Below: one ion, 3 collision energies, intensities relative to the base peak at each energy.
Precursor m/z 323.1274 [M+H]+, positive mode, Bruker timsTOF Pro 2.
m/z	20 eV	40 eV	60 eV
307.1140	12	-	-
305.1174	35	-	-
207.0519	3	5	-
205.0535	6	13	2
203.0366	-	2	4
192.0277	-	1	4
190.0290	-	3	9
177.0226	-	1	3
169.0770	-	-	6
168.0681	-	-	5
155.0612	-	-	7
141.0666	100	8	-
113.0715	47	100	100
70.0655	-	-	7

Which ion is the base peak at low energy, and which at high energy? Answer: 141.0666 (C6H9N2O2+) and 113.0715 (C5H9N2O+), respectively.
Fragments: 305.1174 C15H18ClN4O+; 205.0535 C11H10ClN2+; 141.0666 C6H9N2O2+; 113.0715 C5H9N2O+
Formula: C15H19ClN4O2
Smiles: O=C(CN1CCCNC1=O)Nc1cc(Cl)ccc1NC1CC1
